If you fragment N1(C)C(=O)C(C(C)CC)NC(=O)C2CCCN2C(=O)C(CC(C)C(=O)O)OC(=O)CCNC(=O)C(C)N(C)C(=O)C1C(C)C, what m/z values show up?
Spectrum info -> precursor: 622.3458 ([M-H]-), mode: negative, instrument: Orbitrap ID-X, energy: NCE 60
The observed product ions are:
240.1706 ... 16%; 173.0927 ... 32%; 127.0510 ... 15%; 114.0558 ... 19%; 101.0717 ... 100%; 96.0452 ... 15%; 88.0401 ... 39%; 83.0499 ... 16%
